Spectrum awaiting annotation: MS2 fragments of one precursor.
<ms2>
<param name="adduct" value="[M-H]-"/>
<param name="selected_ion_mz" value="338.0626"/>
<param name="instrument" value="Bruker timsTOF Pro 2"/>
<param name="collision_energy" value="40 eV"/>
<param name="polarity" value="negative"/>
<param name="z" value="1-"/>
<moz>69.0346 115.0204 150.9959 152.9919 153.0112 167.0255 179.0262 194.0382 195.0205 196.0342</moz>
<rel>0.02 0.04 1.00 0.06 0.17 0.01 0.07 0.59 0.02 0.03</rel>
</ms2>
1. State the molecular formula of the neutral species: C16H18ClNO3S
2. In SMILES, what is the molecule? CC(NC(=O)C1(O)CCSCC1)c1cc2cc(Cl)ccc2o1
3. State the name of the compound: N-[1-(5-chloro-1-benzofuran-2-yl)ethyl]-4-hydroxythiane-4-carboxamide
